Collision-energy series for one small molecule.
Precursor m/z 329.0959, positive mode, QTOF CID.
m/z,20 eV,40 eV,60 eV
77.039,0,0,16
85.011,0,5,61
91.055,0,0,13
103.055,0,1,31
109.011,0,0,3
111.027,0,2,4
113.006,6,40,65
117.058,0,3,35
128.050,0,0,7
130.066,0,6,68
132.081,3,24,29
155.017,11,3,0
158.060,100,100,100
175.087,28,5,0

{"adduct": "[M+H]+", "fragments": "175.087 C10H11N2O+; 158.060 C10H8NO+; 155.017 C7H7O2S+; 132.081 C9H10N+; 130.066 C9H8N+; 117.058 C8H7N+; 85.011 C4H5S+; 77.039 C6H5+", "formula": "C17H16N2O3S", "smiles": "s1cccc1C(CC(=O)O)NC(=O)c1cn(C)c2ccccc12"}
